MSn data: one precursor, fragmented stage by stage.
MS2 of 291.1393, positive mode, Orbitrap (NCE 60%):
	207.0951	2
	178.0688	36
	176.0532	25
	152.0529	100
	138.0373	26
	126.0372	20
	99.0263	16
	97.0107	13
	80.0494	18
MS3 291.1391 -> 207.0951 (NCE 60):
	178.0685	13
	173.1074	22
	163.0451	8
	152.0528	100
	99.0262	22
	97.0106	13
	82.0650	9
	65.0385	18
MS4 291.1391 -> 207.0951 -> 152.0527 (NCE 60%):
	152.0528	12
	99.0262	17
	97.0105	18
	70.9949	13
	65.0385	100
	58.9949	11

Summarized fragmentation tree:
C13H19N6S+ -(C2H4N4)-> C11H15N2S+ -(C3H5N)-> C8H10NS+
1. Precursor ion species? [M+H]+
2. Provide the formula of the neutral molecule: C13H18N6S
3. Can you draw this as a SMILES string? c1(N2CCCC(c3nc4c(s3)CCC4)C2)nnnn1C
